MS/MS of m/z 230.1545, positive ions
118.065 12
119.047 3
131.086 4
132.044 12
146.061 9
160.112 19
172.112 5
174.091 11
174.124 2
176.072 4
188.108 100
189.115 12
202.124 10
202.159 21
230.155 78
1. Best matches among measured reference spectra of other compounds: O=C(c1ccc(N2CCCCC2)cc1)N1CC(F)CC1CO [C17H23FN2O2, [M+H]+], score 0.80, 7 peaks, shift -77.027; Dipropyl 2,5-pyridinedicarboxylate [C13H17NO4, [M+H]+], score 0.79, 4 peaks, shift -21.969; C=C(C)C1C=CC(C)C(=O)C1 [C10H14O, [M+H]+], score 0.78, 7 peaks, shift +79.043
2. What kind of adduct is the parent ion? [M+H-NH3]+
3. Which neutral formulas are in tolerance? C15H22N2O (+2.3 ppm), C12H23FN2O2 (-2.4 ppm), C13H27O2P (-4.4 ppm), C14H27ClO (-5.2 ppm), C8H19FN8 (+8.5 ppm)
4. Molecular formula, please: C15H22N2O
5. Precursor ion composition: C15H20NO+
6. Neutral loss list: CO (carbon monoxide) to 202.159, C3H6 (propene) to 188.108
7. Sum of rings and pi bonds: 6
8. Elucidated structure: CC(C)CN1c2ccccc2C(C(N)=O)CC1C
9. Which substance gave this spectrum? 2-methyl-1-(2-methylpropyl)-1,2,3,4-tetrahydroquinoline-4-carboxamide
10. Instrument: Bruker timsTOF Pro 2
11. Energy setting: 20 eV
12. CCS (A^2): 150.3
